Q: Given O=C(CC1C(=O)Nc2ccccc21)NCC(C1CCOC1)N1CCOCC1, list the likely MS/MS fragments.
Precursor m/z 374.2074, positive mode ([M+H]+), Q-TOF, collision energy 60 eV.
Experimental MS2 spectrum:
"mz","int","assignment"
"84.081","3","C5H10N+"
"88.076","2","C4H10NO+"
"96.082","4","C6H10N+"
"97.066","5","C6H9O+"
"100.077","10","C5H10NO+"
"114.092","3","C6H12NO+"
"118.066","6","C8H8N+"
"128.050","79","C9H6N+"
"146.061","100","C9H8NO+"
"174.056","3","C10H8NO2+"
